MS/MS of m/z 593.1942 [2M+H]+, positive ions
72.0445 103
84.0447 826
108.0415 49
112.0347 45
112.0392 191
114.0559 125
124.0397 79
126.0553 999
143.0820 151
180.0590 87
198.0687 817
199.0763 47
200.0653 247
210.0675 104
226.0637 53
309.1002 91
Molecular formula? C14H17ClN2O3
Ion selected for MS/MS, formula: C28H35Cl2N4O6+
Putative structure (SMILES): O=C(N1CCOC(c2cccc(Cl)c2)C1)C1(O)CNC1
Compound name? 3-[2-(3-chlorophenyl)morpholine-4-carbonyl]azetidin-3-ol
Instrument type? Bruker timsTOF Pro 2
Which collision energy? 60 eV
Collision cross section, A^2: 230.1
